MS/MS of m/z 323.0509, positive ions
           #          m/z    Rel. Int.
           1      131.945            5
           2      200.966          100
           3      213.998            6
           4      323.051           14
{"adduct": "[M+H]+", "neutral_mass": "322.0429", "formula": "C13H15BrN4O", "rdbe": "8", "groups": "amide; pyridine; pyrazole; aryl bromide", "smiles": "n1cc(C)ccc1N(C)C(=O)c1nn(C)c(C)c1Br", "name": "4-bromo-N,1,5-trimethyl-N-(5-methylpyridin-2-yl)-1H-pyrazole-3-carboxamide", "instrument": "Bruker timsTOF Pro 2", "collision_energy": "stepped 20/40/60 eV", "ccs": "164.8"}
